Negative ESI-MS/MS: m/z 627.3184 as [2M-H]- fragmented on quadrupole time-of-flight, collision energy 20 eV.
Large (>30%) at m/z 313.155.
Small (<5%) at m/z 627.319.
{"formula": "C18H22N2O3"}
